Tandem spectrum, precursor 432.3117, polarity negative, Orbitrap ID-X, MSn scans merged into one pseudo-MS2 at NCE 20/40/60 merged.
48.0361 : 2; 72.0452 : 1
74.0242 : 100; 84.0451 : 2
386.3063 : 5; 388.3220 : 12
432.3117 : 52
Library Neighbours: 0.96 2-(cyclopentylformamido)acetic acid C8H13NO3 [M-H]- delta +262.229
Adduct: [M-H]-
Neutral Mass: 433.3192
Candidate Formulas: C26H43NO4 (-0.5 ppm), C20H44N5O3P (+1.8 ppm), C27H44FNS (+2.6 ppm), C19H40FN7O3 (+3.0 ppm), C23H44FNO5 (-3.2 ppm); 10 CHNOPSFCl formulas within 5 ppm
Formula: C26H43NO4
Precursor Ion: C26H42NO4-
Diagnostic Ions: 74.0242 = glycinate
Class: Lipids and lipid-like molecules / Steroids and steroid derivatives
Name: Glycolithocholic acid
Smiles: CC(CCC(=O)NCC(=O)O)C1CCC2C3CCC4CC(O)CCC4(C)C3CCC12C
Main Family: Hominidae
